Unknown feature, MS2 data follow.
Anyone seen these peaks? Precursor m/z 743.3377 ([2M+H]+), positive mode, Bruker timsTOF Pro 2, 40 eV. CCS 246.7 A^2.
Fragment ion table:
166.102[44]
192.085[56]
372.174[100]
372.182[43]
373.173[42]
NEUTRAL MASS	371.1645
PRECURSOR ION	C40H45F2N6O6+
FRAGMENTS	166.102 C10H13FN+
FORMULA	C20H22FN3O3
RDBE	11
SMILES	NC(=O)COc1cccc(CNC(=O)N2CCCC2c2cccc(F)c2)c1
NAME	N-{[3-(carbamoylmethoxy)phenyl]methyl}-2-(3-fluorophenyl)pyrrolidine-1-carboxamide
